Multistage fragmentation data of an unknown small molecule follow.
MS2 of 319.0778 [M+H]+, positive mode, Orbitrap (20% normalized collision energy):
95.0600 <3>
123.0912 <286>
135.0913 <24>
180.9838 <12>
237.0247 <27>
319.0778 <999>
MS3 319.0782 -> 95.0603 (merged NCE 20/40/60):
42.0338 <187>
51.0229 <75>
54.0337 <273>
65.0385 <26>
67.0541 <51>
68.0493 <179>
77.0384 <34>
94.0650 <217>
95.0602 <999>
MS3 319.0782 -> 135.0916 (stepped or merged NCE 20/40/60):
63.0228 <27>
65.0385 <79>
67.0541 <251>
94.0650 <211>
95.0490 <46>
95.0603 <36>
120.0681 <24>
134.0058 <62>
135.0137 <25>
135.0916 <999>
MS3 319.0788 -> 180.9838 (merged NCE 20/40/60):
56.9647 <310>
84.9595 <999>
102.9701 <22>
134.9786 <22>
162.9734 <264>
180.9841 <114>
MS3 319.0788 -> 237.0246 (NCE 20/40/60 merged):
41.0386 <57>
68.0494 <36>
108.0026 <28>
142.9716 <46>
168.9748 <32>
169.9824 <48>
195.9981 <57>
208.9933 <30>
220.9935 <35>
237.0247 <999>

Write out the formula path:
C15H16ClN4S+ -(C10H9ClN2S)-> C5H7N2+
C15H16ClN4S+ -(C7H5ClN2S)-> C8H11N2+
C15H16ClN4S+ -(C4H6N2)-> C11H10ClN2S+
{"formula": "C15H15ClN4S", "smiles": "Cc1nccn1CC1CN(c2nc3ccc(Cl)cc3s2)C1"}
